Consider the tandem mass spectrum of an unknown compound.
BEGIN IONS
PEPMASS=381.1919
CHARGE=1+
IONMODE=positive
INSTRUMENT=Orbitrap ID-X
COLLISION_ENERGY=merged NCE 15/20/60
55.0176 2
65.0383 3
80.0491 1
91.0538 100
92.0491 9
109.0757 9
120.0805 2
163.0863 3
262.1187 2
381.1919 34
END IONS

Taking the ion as [M+H]+, the neutral mass is 381.1919 - 1.0073 = 380.1846 Da.
Even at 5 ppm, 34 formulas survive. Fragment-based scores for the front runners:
C11H22F2N10O3 +0.5 ppm, 100%
C21H24N4O3 -0.6 ppm, 100%
C14H24N10OS -2.4 ppm, 100%
Coverage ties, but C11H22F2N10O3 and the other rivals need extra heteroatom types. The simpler C21H24N4O3 is right (-0.6 ppm; RDBE 12).
Formulas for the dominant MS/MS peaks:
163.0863 C9H11N2O+, loss of C12H14N2O2
109.0757 C6H9N2+, loss of C15H16N2O3
92.0491 C6H6N+, loss of C15H19N3O3
91.0538 C7H7+, loss of C14H18N4O3; benzyl/tropylium
Fragment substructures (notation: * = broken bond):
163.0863 *CCC(=O)NCc1cccnc1
109.0757 *NCc1cccnc1
92.0491 *Cc1cccnc1
91.0538 *Cc1ccccc1
These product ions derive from O=C(CCNC(=O)C1CC(=O)N(Cc2ccccc2)C1)NCc1cccnc1, molecular formula C21H24N4O3.
Mirror-image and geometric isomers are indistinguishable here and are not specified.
